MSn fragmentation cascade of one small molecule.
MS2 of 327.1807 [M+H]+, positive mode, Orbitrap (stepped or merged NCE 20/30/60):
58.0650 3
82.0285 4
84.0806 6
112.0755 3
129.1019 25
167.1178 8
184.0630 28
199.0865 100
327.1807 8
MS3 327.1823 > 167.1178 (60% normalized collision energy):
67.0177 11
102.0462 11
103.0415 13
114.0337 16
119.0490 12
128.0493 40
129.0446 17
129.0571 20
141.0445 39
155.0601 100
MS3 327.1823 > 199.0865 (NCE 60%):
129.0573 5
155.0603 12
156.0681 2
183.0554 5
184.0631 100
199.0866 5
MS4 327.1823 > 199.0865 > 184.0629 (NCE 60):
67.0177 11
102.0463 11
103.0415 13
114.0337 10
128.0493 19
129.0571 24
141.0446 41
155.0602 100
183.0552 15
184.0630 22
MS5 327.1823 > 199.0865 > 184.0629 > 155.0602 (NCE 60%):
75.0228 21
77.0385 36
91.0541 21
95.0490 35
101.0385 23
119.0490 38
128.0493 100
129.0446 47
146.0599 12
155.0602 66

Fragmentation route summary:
C18H23N4O2+ -(C6H12N2O)-> C12H11N2O+ -(CH3)-> C11H8N2O+ -(CHO)-> C10H7N2+
- Candidate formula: C18H22N4O2
- Which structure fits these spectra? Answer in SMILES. C1C(C(N)=O)CCCN1C(=O)Nc1cc(CC)nc2ccccc12
